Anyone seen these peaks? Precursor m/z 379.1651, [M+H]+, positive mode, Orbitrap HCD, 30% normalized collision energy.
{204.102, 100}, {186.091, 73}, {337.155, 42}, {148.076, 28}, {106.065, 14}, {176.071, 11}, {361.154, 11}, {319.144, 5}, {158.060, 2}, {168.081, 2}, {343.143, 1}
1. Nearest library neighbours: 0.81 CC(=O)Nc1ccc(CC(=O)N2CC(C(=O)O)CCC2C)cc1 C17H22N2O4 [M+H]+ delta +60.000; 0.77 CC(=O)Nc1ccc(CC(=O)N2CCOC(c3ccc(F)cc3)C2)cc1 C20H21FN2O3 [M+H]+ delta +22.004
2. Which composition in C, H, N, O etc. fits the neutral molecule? C22H22N2O4
3. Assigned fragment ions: 337.155 C20H21N2O3+, 204.102 C12H14NO2+, 186.091 C12H12NO+
4. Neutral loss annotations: C2H2O (ketene) to 337.155
5. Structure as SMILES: C(=O)(Cc1ccc(NC(C)=O)cc1)N1CCCC2(C1)OC(=O)c1ccccc12
